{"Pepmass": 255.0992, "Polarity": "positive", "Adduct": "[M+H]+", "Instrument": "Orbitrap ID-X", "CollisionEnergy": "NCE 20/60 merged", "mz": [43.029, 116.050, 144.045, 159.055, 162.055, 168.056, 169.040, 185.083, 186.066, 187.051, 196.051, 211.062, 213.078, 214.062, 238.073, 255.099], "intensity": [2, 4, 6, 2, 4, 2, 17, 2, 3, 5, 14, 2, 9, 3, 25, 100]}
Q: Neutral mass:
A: 254.0916
Q: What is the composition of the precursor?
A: C12H11N6O+
Q: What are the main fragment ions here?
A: 238.073 C12H8N5O+
Q: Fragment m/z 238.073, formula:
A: C12H8N5O+
Q: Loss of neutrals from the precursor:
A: H3N (ammonia) to 238.073
Q: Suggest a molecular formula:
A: C12H10N6O
Q: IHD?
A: 11
Q: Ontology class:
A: Organoheterocyclic compounds / Pteridines and derivatives
Q: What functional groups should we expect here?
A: phenol, aniline nitrogen, benzene ring, pyrimidine
Q: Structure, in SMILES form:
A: Nc1nc(N)c2nc(-c3cccc(O)c3)cnc2n1
